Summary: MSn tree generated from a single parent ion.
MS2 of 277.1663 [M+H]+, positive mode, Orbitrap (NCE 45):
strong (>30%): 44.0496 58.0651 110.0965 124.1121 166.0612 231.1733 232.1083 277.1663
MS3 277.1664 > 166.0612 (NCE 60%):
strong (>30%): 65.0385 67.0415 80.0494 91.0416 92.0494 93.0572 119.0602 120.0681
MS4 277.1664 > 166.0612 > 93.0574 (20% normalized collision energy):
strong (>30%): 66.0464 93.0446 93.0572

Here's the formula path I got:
C14H21N4O2+ -(C7H13N)-> C7H8N3O2+ -(CHN2O2)-> C6H7N+
{"formula": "C14H20N4O2", "smiles": "Cc1nc(N2CC3CCN(C)CC3C2)ccc1[N+](=O)[O-]"}
